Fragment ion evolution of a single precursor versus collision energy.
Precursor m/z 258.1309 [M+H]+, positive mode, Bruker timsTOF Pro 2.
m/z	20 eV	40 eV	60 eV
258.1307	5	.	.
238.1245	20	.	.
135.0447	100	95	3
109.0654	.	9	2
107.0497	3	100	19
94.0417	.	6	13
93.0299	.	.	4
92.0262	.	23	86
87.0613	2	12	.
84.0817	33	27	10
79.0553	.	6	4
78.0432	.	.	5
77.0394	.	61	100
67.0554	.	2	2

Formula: C13H17F2NO2
Smiles: COc1cccc(C(=O)NCCCC(C)(F)F)c1
